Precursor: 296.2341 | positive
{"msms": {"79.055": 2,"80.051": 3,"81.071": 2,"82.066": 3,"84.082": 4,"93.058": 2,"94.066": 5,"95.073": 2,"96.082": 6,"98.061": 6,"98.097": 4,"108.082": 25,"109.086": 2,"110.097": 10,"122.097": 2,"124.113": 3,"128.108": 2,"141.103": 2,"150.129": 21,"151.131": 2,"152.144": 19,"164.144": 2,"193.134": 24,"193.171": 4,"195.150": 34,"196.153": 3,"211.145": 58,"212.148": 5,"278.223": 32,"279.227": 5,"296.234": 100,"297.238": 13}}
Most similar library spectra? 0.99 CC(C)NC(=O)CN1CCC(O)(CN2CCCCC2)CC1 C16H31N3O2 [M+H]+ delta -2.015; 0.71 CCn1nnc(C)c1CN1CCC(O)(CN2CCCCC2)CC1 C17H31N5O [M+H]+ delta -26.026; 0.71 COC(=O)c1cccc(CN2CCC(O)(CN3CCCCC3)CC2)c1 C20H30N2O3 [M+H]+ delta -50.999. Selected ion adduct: [M+H]+. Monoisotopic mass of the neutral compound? 295.2260. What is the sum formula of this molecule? C16H29N3O2. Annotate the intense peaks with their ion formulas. 278.223 C16H28N3O+; 211.145 C11H19N2O2+; 195.150 C11H19N2O+; 193.134 C11H17N2O+; 108.082 C7H10N+. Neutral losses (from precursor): H2O (water) to 278.223; C5H11N (piperidine) to 211.145. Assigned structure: O=C(CN1CCC(O)(CN2CCCCC2)CC1)NC1CC1. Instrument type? Bruker timsTOF Pro 2. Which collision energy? stepped 20/40/60 eV. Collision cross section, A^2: 172.2.
